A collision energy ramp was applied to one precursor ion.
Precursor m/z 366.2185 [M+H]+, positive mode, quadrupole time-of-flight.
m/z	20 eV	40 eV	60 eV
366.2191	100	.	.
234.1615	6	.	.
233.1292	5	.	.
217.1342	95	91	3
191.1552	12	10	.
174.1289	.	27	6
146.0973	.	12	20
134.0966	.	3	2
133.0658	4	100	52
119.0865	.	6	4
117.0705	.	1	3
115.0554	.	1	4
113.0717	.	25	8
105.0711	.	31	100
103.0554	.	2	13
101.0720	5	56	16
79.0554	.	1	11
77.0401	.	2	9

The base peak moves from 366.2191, C22H28N3O2+, at the lowest energy to 105.0711, C8H9+, at the highest.
{"fragments": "217.1342 C13H17N2O+, 191.1552 C12H19N2+, 174.1289 C12H16N+, 146.0973 C10H12N+, 133.0658 C9H9O+, 113.0717 C5H9N2O+, 105.0711 C8H9+, 103.0554 C8H7+", "formula": "C22H27N3O2", "smiles": "C(CNC(=O)NC1CCOc2ccccc21)CN1CCc2ccccc2C1"}
